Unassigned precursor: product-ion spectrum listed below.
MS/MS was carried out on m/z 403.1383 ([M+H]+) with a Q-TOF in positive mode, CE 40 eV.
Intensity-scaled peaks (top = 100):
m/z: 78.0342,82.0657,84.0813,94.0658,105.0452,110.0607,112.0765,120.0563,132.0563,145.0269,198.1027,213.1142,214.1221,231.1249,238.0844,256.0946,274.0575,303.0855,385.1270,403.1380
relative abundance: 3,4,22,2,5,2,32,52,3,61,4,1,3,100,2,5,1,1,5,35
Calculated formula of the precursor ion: C20H18F3N4O2+
Annotate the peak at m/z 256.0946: C13H13F3NO+
Composition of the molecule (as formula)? C20H17F3N4O2
Double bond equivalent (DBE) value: 13
Candidate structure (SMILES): O=C(Cc1cc(F)c(F)cc1F)N1CCC(c2nc(-c3ccccn3)no2)CC1
Name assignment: 1-{4-[3-(pyridin-2-yl)-1,2,4-oxadiazol-5-yl]piperidin-1-yl}-2-(2,4,5-trifluorophenyl)ethan-1-one
